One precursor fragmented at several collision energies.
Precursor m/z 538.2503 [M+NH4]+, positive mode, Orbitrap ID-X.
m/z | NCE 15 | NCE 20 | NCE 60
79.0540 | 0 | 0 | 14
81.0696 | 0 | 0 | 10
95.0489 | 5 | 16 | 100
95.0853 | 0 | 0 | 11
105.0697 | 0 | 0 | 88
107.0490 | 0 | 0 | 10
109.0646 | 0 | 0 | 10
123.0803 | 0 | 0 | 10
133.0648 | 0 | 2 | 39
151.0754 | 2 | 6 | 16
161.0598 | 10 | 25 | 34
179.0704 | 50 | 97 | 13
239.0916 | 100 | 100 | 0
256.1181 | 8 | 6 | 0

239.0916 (C12H15O5+) is most intense at low collision energy but is overtaken by 95.0489 (C6H7O+) at high collision energy.
FORMULA	C23H36O13
CLASS	Lipids and lipid-like molecules > Prenol lipids > Terpene glycosides
SMILES	CC(=O)OCC1(O)C(O)CC2C(COC3OC(CO)C(O)C(O)C3O)=COC(OC(=O)CC(C)C)C21
REPORTED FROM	Viburnum suspensum
